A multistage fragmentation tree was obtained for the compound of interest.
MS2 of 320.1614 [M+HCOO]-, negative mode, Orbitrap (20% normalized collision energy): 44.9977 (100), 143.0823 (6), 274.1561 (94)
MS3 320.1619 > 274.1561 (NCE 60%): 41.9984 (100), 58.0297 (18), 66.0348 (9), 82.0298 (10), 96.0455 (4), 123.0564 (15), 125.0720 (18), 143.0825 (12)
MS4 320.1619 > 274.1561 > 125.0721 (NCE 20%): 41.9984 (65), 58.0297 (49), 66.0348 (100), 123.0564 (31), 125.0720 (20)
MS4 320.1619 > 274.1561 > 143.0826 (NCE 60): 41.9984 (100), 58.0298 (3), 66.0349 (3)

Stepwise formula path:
C16H22N3O4- -(CH2O2)-> C15H20N3O2- -(C9H11NO)-> C6H9N2O-
C16H22N3O4- -(CH2O2)-> C15H20N3O2- -(C9H9N)-> C6H11N2O2-
1. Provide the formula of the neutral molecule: C15H21N3O2
2. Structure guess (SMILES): O=C(CC1CNCC1O)NCc1cncc2c1CCC2
